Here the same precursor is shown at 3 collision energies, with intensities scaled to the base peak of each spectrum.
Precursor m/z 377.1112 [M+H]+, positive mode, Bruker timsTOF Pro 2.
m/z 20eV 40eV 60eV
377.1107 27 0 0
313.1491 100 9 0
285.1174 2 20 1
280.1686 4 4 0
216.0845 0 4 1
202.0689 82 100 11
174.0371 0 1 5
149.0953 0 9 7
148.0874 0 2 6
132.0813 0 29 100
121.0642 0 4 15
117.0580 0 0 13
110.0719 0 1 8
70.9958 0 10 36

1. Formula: C17H20N4O2S2
2. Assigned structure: CCc1ccc(-c2nc(CS(=O)(=O)c3nnc(C)n3CC)cs2)cc1
